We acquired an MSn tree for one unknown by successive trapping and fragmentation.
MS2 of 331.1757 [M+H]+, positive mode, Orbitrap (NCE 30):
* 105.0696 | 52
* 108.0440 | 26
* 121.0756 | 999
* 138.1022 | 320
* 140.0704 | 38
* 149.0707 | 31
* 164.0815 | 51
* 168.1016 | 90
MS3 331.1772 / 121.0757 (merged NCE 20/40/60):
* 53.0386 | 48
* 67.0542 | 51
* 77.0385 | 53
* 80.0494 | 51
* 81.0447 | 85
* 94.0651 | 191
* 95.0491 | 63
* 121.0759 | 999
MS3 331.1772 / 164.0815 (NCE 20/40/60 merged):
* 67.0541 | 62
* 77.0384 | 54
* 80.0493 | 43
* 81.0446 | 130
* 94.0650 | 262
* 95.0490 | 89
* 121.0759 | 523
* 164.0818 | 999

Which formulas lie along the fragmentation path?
C17H23N4O3+, minus C10H14N2O3 gives C7H9N2+
C17H23N4O3+, minus C9H13NO2 gives C8H10N3O+
FORMULA: C17H22N4O3
SMILES: CCOc1ccc(NC(=O)NC2CCc3[nH]ncc3C2)cc1OC
